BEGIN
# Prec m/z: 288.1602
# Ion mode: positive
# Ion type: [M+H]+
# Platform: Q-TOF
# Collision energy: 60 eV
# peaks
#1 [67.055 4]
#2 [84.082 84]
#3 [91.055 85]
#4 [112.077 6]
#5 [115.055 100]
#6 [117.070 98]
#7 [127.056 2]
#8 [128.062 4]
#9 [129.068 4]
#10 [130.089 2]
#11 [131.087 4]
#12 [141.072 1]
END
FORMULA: C17H21NO3
SMILES: O=C(O)C1CCCN(C(=O)CCC=Cc2ccccc2)C1
